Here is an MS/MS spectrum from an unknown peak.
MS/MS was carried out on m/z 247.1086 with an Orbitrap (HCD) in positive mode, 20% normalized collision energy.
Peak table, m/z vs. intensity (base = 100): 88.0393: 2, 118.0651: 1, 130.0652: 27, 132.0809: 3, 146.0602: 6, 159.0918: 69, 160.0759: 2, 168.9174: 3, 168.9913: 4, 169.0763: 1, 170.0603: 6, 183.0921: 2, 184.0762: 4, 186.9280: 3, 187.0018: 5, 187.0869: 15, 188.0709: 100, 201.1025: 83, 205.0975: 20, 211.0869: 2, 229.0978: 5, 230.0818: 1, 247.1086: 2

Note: [M+H]+ assumed; M = 247.1086 - 1.0073 = 246.1013 Da.
Of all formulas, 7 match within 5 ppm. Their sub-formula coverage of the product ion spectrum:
C10H15FN2O4 -1.1 ppm, 1%
C5H16ClFN6O2 +2.4 ppm, 58%
C11H19O4P -3.1 ppm, 0%
C13H14N2O3 +3.6 ppm, 95%
C11H16F2N2S +4.5 ppm, 1%
m/z 205.0975 is explained by C13H14N2O3 as C11H13N2O2+; no subformula of C5H16ClFN6O2 matches it.
The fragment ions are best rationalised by C13H14N2O3 (delta +3.6 ppm, RDBE 8).
Key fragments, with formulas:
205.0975 C11H13N2O2+, loss of ketene (C2H2O)
201.1025 C12H13N2O+, loss of formic acid (or H2O + CO) (CH2O2)
188.0709 C11H10NO2+, loss of C2H5NO
187.0869 C11H11N2O+, loss of C2H4O2
170.0603 C11H8NO+, loss of C2H7NO2
159.0918 C10H11N2+, loss of C3H4O3; tryptophan immonium
130.0652 C9H8N+, loss of C4H7NO3; indolylmethyl (quinolinium)
Hit: N-Acetyl-L-tryptophan, C13H14N2O3, CC(=O)NC(Cc1c[nH]c2ccccc12)C(=O)O
